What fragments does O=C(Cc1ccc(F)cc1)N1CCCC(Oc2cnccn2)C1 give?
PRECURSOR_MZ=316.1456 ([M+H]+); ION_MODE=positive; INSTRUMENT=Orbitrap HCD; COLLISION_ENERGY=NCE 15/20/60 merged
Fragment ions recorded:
55.0539	3% = C4H7+
56.0492	10% = C3H6N+
84.0803	100% = C5H10N+
109.0445	16% = C7H6F+
220.1133	100% = C13H15FNO+
316.1445	5% = C17H19FN3O2+
